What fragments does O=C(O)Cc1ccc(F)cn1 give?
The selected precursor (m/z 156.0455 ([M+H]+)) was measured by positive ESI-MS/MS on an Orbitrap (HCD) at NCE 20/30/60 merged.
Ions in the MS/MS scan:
| m/z | rel. int. | ion |
|---|---|---|
| 128.051 | 100 | C6H7FNO+ |
| 83.029 | 37 |  |
| 156.046 | 22 | C7H7FNO2+ |
| 110.040 | 9 | C6H5FN+ |
| 63.023 | 9 | C5H3+ |
| 138.035 | 9 | C7H5FNO+ |
| 57.013 | 6 |  |
| 108.044 | 5 | C6H6NO+ |
| 90.034 | 4 | C6H4N+ |
